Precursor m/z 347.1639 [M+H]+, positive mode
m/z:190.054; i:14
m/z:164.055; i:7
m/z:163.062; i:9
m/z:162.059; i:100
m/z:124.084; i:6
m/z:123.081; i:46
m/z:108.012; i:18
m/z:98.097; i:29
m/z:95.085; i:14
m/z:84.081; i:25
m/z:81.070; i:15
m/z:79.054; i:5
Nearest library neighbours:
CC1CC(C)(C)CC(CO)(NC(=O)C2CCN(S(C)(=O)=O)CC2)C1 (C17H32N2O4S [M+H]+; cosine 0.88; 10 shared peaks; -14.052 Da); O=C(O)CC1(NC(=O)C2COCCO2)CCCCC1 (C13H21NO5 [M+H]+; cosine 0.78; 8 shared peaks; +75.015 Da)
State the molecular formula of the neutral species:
C15H26N2O5S
Looking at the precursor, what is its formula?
C15H27N2O5S+
Main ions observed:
190.054 C7H12NO3S+, 162.059 C6H12NO2S+, 123.081 C8H11O+, 108.012 C2H6NO2S+, 98.097 C6H12N+, 95.085 C7H11+, 84.081 C5H10N+, 81.070 C6H9+
Interpret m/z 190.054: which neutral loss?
C8H15NO2
Translate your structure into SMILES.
CS(=O)(=O)N1CCC(C(=O)NC2(CC(=O)O)CCCCC2)CC1
Name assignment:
2-[1-(1-methanesulfonylpiperidine-4-amido)cyclohexyl]acetic acid
MS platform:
Bruker timsTOF Pro 2
CE:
40 eV
CCS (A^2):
170.5
